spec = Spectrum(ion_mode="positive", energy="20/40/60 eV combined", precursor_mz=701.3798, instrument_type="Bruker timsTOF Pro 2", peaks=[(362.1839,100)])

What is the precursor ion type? [2M+Na]+. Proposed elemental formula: C20H25N3O2. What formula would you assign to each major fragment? 362.1839 C20H25N3NaO2+.
